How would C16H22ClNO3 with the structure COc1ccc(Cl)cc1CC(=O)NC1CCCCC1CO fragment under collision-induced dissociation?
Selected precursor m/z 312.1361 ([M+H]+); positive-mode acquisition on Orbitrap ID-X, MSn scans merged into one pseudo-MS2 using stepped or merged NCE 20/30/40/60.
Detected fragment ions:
55.0542 → 146; 63.0229 → 133; 67.0541 → 178; 72.9839 → 66; 89.0385 → 563; 90.0463 → 240; 91.0541 → 77; 95.0854 → 427; 98.9995 → 347; 112.1120 → 276; 125.0151 → 997; 127.0308 → 167; 130.1226 → 644; 141.0101 → 61; 143.0258 → 117; 153.0213 → 125; 155.0257 → 1000; 200.0471 → 141; 294.1255 → 159; 312.1360 → 492
